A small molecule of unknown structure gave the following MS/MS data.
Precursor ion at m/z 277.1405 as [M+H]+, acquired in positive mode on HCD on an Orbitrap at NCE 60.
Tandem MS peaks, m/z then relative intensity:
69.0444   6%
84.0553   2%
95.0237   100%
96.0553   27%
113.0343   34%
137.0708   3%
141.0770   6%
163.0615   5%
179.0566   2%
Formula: C12H16N6O2
Smiles: CC(C)n1nccc1C(=O)Nc1cnn(CC(N)=O)c1
